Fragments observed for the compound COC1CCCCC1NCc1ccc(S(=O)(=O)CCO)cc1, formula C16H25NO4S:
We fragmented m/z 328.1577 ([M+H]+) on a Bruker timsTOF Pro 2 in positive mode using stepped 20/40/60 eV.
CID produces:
77.0391:108 79.0547:85 81.0704:186 91.0547:147 107.0495:1000 113.0965:88 187.1360:31 199.0428:42 296.1321:643 328.1584:816
